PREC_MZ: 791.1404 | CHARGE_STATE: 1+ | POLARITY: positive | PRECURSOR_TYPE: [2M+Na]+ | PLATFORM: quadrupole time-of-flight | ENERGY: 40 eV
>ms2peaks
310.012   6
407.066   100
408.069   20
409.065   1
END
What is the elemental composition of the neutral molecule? C17H15F3N2O3S
Count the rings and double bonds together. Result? 10
